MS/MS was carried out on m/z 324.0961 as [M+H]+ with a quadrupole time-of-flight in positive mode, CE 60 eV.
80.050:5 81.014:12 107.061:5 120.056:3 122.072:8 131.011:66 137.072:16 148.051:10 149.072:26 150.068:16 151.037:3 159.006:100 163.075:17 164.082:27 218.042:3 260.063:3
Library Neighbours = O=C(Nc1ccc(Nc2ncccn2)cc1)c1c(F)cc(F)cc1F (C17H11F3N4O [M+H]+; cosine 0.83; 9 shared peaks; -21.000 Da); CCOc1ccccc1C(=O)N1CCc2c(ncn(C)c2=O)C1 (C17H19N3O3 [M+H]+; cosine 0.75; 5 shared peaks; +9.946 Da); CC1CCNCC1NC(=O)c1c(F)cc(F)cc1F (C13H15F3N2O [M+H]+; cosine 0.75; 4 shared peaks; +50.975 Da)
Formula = C15H12F3N3O2
Precursor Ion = C15H13F3N3O2+
Fragments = 164.082 C8H10N3O+, 159.006 C7H2F3O+, 131.011 C6H2F3+
Smiles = Cn1nc2c(cc1=O)CN(C(=O)c1c(F)ccc(F)c1F)CC2
